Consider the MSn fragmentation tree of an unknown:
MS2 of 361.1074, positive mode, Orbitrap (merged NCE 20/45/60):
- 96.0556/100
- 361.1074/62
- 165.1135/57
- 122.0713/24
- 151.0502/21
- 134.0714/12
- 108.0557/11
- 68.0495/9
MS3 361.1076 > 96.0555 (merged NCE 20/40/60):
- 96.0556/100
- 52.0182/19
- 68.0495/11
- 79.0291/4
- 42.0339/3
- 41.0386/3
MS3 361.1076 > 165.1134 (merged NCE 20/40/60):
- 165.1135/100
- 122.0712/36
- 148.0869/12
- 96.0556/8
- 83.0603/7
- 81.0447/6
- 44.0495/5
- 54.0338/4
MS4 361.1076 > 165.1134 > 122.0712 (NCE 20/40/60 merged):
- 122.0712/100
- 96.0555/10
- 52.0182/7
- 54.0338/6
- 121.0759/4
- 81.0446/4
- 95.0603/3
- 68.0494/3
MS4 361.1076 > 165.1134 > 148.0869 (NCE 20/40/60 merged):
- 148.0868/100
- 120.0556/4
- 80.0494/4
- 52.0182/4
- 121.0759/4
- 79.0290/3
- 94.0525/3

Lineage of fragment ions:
C15H17N6O3S+ -(C11H11N3O3S)-> C4H6N3+
C15H17N6O3S+ -(C7H4N2O3S)-> C8H13N4+ -(C2H5N)-> C6H8N3+
C15H17N6O3S+ -(C7H4N2O3S)-> C8H13N4+ -(H3N)-> C8H10N3+
Adduct:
[M+H]+
From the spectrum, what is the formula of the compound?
C15H16N6O3S
Best-matching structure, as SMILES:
c1c(S(=O)(=O)N2CCN(c3cccnn3)CC2)ccc2[nH]c(=O)[nH]c12
